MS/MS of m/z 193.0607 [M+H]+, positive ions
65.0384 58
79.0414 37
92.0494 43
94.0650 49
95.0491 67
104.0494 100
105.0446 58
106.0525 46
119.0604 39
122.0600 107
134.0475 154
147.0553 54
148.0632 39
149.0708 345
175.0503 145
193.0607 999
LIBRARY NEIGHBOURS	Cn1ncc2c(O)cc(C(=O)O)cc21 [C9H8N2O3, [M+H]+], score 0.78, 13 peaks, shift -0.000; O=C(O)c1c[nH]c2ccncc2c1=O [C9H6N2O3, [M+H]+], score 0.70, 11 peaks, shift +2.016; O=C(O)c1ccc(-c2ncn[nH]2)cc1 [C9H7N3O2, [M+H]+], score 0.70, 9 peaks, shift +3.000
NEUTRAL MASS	192.0535
FORMULA	C9H8N2O3
FRAGMENTS	175.0503 C9H7N2O2+; 149.0708 C8H9N2O+; 147.0553 C8H7N2O+; 134.0475 C7H6N2O+; 105.0446 C6H5N2+
SMILES	Cn1ncc2cc(C(=O)O)cc(O)c21
INSTRUMENT	Orbitrap ID-X
COLLISION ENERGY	NCE 20/30/45/60 merged
